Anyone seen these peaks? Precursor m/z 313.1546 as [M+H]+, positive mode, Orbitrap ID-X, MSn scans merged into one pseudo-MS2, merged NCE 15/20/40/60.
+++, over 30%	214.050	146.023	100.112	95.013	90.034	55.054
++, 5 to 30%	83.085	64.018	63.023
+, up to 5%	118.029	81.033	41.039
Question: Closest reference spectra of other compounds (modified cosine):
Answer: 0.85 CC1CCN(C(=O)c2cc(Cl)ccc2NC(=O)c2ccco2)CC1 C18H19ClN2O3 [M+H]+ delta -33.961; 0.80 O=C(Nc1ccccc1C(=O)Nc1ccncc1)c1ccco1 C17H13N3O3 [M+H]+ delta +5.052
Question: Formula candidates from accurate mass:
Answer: C18H20N2O3 (-0.2 ppm), C10H24N4O5S (+1.9 ppm), C13H21ClN6O (+2.5 ppm), C15H21FN2O4 (-3.9 ppm); 18 CHNOPSFCl formulas within 5 ppm
Question: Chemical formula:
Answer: C18H20N2O3
Question: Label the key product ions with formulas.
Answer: 214.050 C12H8NO3+, 146.023 C8H4NO2+, 100.112 C6H14N+, 95.013 C5H3O2+, 90.034 C6H4N+, 83.085 C6H11+, 63.023 C5H3+, 55.054 C4H7+
Question: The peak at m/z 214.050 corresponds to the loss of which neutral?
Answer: C6H13N
Question: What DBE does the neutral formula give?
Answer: 10
Question: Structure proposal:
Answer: C1CCC(C)CN1C(=O)c1ccccc1NC(=O)c1ccco1
